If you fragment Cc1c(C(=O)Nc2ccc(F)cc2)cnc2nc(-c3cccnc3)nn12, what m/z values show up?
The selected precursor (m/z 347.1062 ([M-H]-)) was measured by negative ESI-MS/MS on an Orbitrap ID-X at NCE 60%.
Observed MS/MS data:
m/z: 41.0140 intensity: 0.05
m/z: 106.0406 intensity: 0.09
m/z: 117.0453 intensity: 0.11
m/z: 142.0404 intensity: 0.08
m/z: 184.0621 intensity: 0.16
m/z: 208.0620 intensity: 0.10 assignment: C11H6N5-
m/z: 209.0699 intensity: 0.19 assignment: C11H7N5-
m/z: 210.0777 intensity: 1.00 assignment: C11H8N5-
